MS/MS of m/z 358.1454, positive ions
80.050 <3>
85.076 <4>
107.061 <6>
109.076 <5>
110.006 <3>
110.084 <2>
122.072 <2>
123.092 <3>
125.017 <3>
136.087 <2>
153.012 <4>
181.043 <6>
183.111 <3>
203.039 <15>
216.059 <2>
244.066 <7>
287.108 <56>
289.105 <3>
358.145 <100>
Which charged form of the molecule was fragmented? [M+H]+. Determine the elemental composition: C16H19N7OS. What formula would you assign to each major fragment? 287.108 C13H15N6S+; 244.066 C11H10N5S+; 203.039 C9H7N4S+; 109.076 C6H9N2+; 107.061 C6H7N2+. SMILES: CCNC(=O)N1CCN(c2ccc3nnc(-c4ccsc4)n3n2)CC1. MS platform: Bruker timsTOF Pro 2. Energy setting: 20/40/60 eV combined. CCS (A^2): 186.3.
